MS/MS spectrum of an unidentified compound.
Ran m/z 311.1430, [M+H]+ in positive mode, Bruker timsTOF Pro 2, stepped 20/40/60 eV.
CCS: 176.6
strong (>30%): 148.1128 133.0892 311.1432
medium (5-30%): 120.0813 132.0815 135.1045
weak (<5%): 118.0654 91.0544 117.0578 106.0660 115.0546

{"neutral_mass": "310.1351", "precursor_ion": "C15H23N2O3S+", "fragments": "148.1128 C10H14N+; 135.1045 C9H13N+; 133.0892 C9H11N+; 132.0815 C9H10N+; 120.0813 C8H10N+; 118.0654 C8H8N+; 91.0544 C7H7+", "diagnostic_ions": "91.0544 = benzyl/tropylium", "formula": "C15H22N2O3S", "rdbe": "6", "groups": "amide, aniline nitrogen, benzene ring", "smiles": "CCc1cccc(C)c1NCC(=O)NC1CCS(=O)(=O)C1"}
